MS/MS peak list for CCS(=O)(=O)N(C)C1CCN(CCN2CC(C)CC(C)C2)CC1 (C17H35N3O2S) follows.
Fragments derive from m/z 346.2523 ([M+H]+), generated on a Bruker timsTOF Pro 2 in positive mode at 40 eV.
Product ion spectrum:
peak_mz	relative abundance
140.144	999
233.132	506
110.097	84
139.123	72
125.108	56
235.130	46
70.066	29
97.101	27
Ion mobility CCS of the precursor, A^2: 177.3
